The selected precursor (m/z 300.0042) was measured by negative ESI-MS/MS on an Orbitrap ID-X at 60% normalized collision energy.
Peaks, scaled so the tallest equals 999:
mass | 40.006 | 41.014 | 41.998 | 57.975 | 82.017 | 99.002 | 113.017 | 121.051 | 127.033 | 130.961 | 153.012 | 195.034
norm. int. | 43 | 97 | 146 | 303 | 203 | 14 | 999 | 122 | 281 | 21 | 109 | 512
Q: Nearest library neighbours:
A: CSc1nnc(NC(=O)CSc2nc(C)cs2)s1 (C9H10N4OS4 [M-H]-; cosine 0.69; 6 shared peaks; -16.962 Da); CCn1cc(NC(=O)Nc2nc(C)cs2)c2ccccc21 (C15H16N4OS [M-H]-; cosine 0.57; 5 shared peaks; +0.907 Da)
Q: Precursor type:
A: [M-H]-
Q: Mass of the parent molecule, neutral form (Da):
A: 301.0126
Q: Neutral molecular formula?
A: C9H11N5OS3
Q: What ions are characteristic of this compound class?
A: 41.998 = cyanate
Q: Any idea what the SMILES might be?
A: CSc1nnc(NC(=O)CSc2nccn2C)s1
Q: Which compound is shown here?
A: 2-[(1-methyl-1H-imidazol-2-yl)sulfanyl]-N-[5-(methylsulfanyl)-1,3,4-thiadiazol-2-yl]acetamide
